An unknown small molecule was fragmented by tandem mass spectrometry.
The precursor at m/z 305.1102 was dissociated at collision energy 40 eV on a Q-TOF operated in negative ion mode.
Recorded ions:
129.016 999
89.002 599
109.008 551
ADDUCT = [M-H]-
NEUTRAL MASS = 306.1180
PRECURSOR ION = C16H15F2N2O2-
FRAGMENTS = 129.016 C6H3F2O-, 89.002 C6HO-
FORMULA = C16H16F2N2O2
RDBE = 9
GROUPS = amide; phenol; aniline nitrogen; benzene ring; aryl fluoride
SMILES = O=C(Nc1cccc(N(C)C)c1C)c1c(F)ccc(O)c1F
